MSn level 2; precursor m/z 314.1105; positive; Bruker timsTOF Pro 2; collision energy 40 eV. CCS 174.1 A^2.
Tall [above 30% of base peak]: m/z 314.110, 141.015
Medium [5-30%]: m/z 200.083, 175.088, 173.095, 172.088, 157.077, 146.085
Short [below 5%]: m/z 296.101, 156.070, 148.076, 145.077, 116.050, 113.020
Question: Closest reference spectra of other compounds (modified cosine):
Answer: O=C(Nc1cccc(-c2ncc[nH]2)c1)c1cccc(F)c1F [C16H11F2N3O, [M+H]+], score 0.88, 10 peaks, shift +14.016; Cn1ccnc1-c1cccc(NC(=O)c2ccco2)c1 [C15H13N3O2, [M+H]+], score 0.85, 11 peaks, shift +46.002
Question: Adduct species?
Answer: [M+H]+
Question: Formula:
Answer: C17H13F2N3O
Question: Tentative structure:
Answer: Cn1ccnc1-c1cccc(NC(=O)c2ccc(F)cc2F)c1
